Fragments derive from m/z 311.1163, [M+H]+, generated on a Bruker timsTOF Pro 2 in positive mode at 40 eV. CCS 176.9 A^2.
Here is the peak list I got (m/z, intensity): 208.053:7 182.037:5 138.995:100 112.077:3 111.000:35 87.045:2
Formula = C15H19ClN2O3
Name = 4-[4-(3-chlorobenzoyl)piperazin-1-yl]butanoic acid
Smiles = O=C(O)CCCN1CCN(C(=O)c2cccc(Cl)c2)CC1
